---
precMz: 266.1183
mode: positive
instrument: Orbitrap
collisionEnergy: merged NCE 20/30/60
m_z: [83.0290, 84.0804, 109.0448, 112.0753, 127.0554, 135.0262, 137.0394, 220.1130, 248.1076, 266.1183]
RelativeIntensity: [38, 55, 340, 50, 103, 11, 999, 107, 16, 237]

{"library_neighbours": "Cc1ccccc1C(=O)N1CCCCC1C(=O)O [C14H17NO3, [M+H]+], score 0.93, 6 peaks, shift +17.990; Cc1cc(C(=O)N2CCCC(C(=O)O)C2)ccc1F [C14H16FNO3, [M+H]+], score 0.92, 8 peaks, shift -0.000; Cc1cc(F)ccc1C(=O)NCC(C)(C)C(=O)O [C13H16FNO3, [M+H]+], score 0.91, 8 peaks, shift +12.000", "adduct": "[M+H]+", "formula": "C14H16FNO3", "precursor_ion": "C14H17FNO3+", "diagnostic_ions": "109.0448 = fluorobenzyl", "smiles": "Cc1ccc(C(=O)N2CCC(C)(C(=O)O)C2)cc1F"}
